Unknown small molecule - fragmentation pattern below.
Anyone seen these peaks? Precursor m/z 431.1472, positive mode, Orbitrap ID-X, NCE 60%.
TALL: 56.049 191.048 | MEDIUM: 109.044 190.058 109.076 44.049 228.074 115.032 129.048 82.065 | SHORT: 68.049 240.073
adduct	[M+H]+
fragments	228.074 C10H9F3N3+, 190.058 C7H7F3N3+, 129.048 C5H9N2S+, 115.032 C4H7N2S+, 109.076 C6H9N2+, 82.065 C5H8N+, 68.049 C4H6N+, 44.049 C2H6N+
formula	C17H21F3N6O2S
rdbe	9
groups	sulfonamide, pyrrolidine, imidazole, pyrimidine, trifluoromethyl
smiles	CCn1cc(S(=O)(=O)N2CC3CN(c4nccc(C(F)(F)F)n4)CC3C2)nc1C
